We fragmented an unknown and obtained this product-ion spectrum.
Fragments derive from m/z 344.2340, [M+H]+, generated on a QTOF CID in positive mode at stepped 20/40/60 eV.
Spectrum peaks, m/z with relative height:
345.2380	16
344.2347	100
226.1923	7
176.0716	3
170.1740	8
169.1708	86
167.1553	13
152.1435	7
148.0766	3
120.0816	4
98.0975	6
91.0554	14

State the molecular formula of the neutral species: C20H29N3O2. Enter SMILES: CCC1CN2CCCCC2CN1C(=O)CNC(=O)Cc1ccccc1.
